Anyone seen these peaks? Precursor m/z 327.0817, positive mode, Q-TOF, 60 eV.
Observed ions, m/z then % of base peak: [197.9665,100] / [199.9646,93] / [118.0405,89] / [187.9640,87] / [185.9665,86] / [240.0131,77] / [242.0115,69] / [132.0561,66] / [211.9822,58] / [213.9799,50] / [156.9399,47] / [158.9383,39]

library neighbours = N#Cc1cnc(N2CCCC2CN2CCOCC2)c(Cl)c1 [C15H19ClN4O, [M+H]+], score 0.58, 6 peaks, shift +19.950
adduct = [M+H]+
formula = C13H19BrN4O
precursor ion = C13H20BrN4O+
fragments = 240.0131 C9H11BrN3+; 197.9665 C6H5BrN3+; 185.9665 C5H5BrN3+; 132.0561 C7H6N3+; 118.0405 C6H4N3+
smiles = Brc1cncnc1N1CCCC1CN1CCOCC1
